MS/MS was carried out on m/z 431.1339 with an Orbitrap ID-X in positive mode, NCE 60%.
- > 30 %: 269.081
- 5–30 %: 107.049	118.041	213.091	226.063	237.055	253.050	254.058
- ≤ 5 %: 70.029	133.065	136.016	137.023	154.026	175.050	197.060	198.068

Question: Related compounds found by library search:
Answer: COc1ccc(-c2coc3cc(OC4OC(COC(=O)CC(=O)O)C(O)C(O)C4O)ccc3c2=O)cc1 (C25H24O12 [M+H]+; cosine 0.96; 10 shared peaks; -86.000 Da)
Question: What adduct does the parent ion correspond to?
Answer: [M+H]+
Question: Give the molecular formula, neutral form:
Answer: C22H22O9
Question: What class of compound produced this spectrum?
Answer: Isoflavonoids / Isoflavonoid O-glycosides
Question: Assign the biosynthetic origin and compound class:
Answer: Shikimates and Phenylpropanoids > Isoflavonoids
Question: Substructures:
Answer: alcohol; methoxy; glycoside; benzene ring
Question: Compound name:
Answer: Ononin
Question: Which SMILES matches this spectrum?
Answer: O(c1ccc2c(=O)c(-c3ccc(OC)cc3)coc2c1)C1OC(CO)C(O)C(O)C1O
